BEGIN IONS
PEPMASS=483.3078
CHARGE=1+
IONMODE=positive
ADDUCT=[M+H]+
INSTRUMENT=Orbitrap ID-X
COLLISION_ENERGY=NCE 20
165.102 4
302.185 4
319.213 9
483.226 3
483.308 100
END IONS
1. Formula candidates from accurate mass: C26H38N6O3 (0.0 ppm), C31H40F2O2 (+1.8 ppm), C20H43ClN6O5 (+4.5 ppm), C16H36F6N10 (-4.8 ppm); 50 CHNOPSFCl formulas within 5 ppm
2. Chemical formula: C26H38N6O3
3. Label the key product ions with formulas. 319.213 C17H27N4O2+; 302.185 C17H24N3O2+; 165.102 C9H13N2O+
4. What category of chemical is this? Organic acids and derivatives > Carboxylic acids and derivatives > Amino acids, peptides, and analogues
5. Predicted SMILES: NC(=O)C(Cc1ccccc1)NC(=O)C(CCCN=C(N)N)NC(=O)C12CC3CC(CC(C3)C1)C2
